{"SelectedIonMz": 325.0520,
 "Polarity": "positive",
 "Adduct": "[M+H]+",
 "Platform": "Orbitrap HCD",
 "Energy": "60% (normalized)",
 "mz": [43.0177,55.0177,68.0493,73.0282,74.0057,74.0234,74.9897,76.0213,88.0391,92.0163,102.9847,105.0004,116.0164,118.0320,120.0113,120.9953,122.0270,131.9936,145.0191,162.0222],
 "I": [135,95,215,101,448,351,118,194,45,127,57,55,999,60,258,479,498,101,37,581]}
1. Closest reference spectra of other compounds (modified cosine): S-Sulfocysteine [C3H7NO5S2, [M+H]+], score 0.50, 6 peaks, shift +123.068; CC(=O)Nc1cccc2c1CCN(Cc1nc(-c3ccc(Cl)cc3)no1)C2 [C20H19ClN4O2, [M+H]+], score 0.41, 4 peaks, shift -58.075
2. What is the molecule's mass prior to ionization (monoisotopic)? 324.0450
3. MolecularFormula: C10H16N2O6S2
4. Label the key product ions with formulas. 162.0222 C5H8NO3S+; 122.0270 C3H8NO2S+; 116.0164 C4H6NOS+; 74.0234 C2H4NO2+; 74.0057 C2H4NS+
5. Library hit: N,N'-Diacetyl-L-cystine
6. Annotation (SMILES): S(CC(NC(C)=O)C(=O)O)SCC(NC(C)=O)C(=O)O
